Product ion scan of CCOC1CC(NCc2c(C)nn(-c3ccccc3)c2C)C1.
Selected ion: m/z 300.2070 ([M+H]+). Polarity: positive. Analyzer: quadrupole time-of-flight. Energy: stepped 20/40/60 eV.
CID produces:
300.207 782
185.108 999
183.093 33
173.107 53
170.084 132
169.076 106
168.082 128
167.073 87
158.097 198
157.090 41
144.081 113
143.088 26
143.073 159
142.065 43
130.067 35
118.065 187
117.057 40
115.055 61
103.054 26
77.039 42
